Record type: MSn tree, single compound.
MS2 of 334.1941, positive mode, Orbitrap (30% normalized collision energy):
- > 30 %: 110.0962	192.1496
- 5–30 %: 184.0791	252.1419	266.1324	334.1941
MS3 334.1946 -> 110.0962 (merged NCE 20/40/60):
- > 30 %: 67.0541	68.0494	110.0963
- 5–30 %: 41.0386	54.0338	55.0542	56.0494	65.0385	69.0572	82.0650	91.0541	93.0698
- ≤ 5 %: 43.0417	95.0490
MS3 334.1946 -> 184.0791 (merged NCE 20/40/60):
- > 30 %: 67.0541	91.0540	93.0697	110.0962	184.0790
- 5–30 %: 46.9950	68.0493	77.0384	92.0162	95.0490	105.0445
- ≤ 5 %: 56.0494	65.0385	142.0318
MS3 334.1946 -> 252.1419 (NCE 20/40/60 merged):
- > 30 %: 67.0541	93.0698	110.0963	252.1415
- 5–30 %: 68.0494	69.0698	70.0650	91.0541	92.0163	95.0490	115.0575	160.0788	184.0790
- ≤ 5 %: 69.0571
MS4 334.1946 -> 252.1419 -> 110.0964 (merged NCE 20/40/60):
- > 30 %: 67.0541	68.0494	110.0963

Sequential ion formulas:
C18H28N3OS+ -(C11H16N2OS)-> C7H12N+
C18H28N3OS+ -(C9H14N2)-> C9H14NOS+
C18H28N3OS+ -(C4H6N2)-> C14H22NOS+ -(C7H10OS)-> C7H12N+
1. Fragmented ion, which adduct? [M+H]+
2. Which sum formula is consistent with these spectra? C18H27N3OS
3. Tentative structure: Cc1cnn(C2CC3CCC(C2)N3C(=O)CSC2CCCC2)c1
